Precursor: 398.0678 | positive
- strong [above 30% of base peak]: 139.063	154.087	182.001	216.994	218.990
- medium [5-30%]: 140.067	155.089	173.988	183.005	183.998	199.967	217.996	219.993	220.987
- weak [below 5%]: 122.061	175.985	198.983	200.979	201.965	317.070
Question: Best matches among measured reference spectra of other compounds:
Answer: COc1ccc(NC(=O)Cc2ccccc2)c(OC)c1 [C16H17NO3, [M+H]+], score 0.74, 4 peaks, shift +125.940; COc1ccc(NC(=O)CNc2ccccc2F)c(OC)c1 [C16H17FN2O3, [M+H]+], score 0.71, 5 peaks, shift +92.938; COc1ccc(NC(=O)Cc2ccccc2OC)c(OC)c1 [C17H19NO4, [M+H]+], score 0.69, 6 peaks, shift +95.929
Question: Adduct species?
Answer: [M+H]+
Question: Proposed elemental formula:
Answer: C17H17Cl2N3O4
Question: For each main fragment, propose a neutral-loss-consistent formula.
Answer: 317.070 C16H14ClN2O3+; 216.994 C8H7Cl2N2O+; 199.967 C8H4Cl2NO+; 173.988 C7H6Cl2N+; 154.087 C8H12NO2+
Question: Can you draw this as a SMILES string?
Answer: COc1ccc(OC)cc1NC(=O)CNc1cc(C(N)=O)c(Cl)cc1Cl
Question: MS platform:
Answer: Bruker timsTOF Pro 2
Question: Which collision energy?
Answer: 40 eV
Question: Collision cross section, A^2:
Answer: 187.2
